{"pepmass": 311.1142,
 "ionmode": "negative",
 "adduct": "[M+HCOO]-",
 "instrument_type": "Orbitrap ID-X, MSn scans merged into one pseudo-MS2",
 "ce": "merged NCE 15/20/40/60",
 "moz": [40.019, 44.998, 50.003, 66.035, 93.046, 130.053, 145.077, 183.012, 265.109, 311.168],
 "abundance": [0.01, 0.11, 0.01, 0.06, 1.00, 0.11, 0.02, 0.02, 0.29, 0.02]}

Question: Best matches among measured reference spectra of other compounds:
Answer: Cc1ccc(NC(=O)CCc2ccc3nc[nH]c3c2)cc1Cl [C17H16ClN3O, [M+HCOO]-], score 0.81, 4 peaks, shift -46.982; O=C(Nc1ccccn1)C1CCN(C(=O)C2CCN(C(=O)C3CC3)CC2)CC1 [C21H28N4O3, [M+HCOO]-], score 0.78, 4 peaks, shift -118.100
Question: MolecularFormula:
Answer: C15H14N4O
Question: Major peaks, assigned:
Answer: 265.109 C15H13N4O-; 130.053 C8H6N2-; 93.046 C5H5N2-
Question: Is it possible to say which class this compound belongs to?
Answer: Indoles and derivatives / N-alkylindoles
Question: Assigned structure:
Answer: Cn1ccc2cc(NC(=O)Nc3cccnc3)ccc21
